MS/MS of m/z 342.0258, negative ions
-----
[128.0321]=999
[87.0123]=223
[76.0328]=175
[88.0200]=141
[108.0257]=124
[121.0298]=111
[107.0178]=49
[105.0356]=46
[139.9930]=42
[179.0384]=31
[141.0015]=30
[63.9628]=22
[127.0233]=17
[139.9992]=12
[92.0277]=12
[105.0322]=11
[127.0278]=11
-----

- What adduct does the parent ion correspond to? [M-H]-
- Candidate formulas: C14H11F2NO5S (+1.4 ppm), C7H9ClF3N9S (-3.3 ppm), C12H8F3N5O2S (-5.8 ppm), C10H5ClF3N9 (+6.5 ppm); 107 CHNOPSFCl formulas within 10 ppm
- Give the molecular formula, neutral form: C14H11F2NO5S
- Fragment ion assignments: 128.0321 C6H4F2N-, 121.0298 C7H5O2-, 108.0257 C6H3FN-
- Structure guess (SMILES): COc1ccc(S(=O)(=O)Nc2ccc(F)c(F)c2)cc1C(=O)O
- MS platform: Bruker timsTOF Pro 2
- Energy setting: 60 eV
- Collision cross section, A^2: 172.0
